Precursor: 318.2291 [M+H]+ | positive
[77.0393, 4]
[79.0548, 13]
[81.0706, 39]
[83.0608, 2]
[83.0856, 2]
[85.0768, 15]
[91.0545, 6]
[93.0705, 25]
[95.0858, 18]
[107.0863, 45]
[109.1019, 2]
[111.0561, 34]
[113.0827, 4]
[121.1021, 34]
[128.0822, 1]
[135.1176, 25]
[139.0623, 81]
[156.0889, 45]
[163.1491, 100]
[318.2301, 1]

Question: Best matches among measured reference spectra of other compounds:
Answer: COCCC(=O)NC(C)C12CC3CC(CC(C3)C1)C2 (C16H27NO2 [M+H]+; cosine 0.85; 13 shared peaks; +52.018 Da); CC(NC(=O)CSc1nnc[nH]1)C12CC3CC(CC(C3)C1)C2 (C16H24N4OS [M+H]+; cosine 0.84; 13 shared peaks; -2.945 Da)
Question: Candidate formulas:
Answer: C17H27N5O (+0.8 ppm), C17H35NS2 (+2.3 ppm), C17H32FNOS (+9.3 ppm); 9 CHNOPSFCl formulas within 10 ppm
Question: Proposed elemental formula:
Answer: C17H27N5O
Question: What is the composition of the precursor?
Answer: C17H28N5O+
Question: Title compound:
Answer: 1-[1-(adamantan-1-yl)ethyl]-3-(1,5-dimethyl-1H-1,2,3-triazol-4-yl)urea
Question: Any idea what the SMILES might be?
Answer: Cc1c(NC(=O)NC(C)C23CC4CC(CC(C4)C2)C3)nnn1C
Question: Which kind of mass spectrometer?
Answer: Bruker timsTOF Pro 2
Question: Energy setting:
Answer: 40 eV
Question: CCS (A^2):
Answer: 185.8
